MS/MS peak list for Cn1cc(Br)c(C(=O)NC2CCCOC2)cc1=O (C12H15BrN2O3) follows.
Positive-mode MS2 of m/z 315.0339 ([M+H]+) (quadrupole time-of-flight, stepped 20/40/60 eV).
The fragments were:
mass,Abundance [%],label
315.0342,100,C12H16BrN2O3+
297.0240,4,C12H14BrN2O2+
230.9771,19,C7H8BrN2O2+
213.9508,21,C7H5BrNO2+
187.9714,18,C6H7BrNO+
185.9558,11,C6H5BrNO+
157.9607,6,C5H5BrN+
155.9452,4,C5H3BrN+
152.0590,3,C7H8N2O2+
144.9528,2,C4H4BrN+
109.0530,5,C6H7NO+
108.0451,2,C6H6NO+
85.0653,2,C5H9O+
81.0573,3,C5H7N+
80.0500,6,C5H6N+
79.0419,2,C5H5N+
CCS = 164.5
